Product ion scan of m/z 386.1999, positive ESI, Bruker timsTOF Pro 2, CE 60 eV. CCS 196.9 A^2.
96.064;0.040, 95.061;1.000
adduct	[M+H]+
candidate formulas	C20H24FN5O2 (+3.2 ppm), C21H33Cl2NO (-3.4 ppm), C19H28FNO6 (+6.6 ppm), C19H32ClN3OS (-7.4 ppm); 58 CHNOPSFCl formulas within 10 ppm
formula	C20H24FN5O2
precursor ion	C20H25FN5O2+
smiles	COc1ccc(F)c2[nH]c(C(=O)N3CCCN(Cc4cnn(C)c4)CC3)cc12
